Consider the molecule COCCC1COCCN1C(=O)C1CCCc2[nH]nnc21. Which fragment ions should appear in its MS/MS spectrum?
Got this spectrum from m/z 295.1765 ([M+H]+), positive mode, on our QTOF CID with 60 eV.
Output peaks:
mz,intensity
94.066,999
86.061,615
122.072,312
77.039,241
122.061,160
150.067,157
93.058,146
114.055,128
67.054,126
114.091,107
81.034,65
92.049,64
